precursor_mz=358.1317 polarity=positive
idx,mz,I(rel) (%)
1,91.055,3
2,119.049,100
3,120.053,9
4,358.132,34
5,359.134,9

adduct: [M+H]+
neutral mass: 357.1244
formula: C19H20ClN3O2
smiles: Cc1ccccc1C(=O)NC1CCN(C(=O)c2ccncc2Cl)CC1
instrument: Bruker timsTOF Pro 2
collision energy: 20 eV
ccs: 191.1
